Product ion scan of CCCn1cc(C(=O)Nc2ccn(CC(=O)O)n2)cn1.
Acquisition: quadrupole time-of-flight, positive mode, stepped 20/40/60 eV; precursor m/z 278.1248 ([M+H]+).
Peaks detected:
strong [above 30% of base peak]:
278.1253 [C12H16N5O3+] 260.1147 [C12H14N5O2+] 137.0717 [C7H9N2O+] 111.0925 [C6H11N2+] 95.0252 [C4H3N2O+]
medium [5-30%]:
232.1202 [C11H14N5O+] 218.0680 [C9H8N5O2+] 122.0359 [C5H4N3O+]
weak [below 5%]:
168.0412 [C6H6N3O3+] 69.0462 [C3H5N2+]
